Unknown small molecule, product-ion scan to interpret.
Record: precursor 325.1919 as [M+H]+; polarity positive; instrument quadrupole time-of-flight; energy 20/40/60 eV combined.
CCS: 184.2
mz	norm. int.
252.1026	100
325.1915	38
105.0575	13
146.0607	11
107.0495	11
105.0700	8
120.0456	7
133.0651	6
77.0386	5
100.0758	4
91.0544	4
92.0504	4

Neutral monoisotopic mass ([M+H]+): 325.1919 - 1.0073 = 324.1846 Da
formula_candidates=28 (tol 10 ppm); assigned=C20H24N2O2; error=+2.6 ppm; rdbe=10
So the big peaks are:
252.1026 C16H14NO2+, loss of diethylamine (C4H11N)
146.0607 C9H8NO+, loss of C11H17NO
133.0651 C9H9O+, loss of C11H16N2O
120.0456 C7H6NO+, loss of C13H19NO
107.0495 C7H7O+, loss of C13H18N2O
105.0700 C8H9+, loss of C12H16N2O2
105.0575 C7H7N+, loss of C13H18NO2
100.0758 C5H10NO+, loss of C15H15NO
77.0386 C6H5+, loss of C14H20N2O2; phenyl
Here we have 4-{[(2,3-dihydro-1-benzofuran-2-yl)methyl]amino}-N,N-diethylbenzamide, C20H24N2O2, whose SMILES is C(=O)(c1ccc(NCC2Cc3ccccc3O2)cc1)N(CC)CC.
